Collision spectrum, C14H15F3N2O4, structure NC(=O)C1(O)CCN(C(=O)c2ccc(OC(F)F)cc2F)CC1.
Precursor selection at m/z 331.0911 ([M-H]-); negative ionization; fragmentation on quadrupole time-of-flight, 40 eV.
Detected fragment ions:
91.019  2.1 "C6H3O-"
111.025  6.8 "C6H4FO-"
141.015  9.9 "C7H3F2O-"
154.030  22.1
161.021  25.3
190.029  3.0
204.028  5.1 "C8H5F3NO2-"
210.037  4.9 "C10H6F2NO2-"
236.073  100.0 "C12H11FNO3-"
263.084  2.6 "C13H12FN2O3-"
275.064  3.9 "C14H9F2N2O2-"
CCS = 178.4
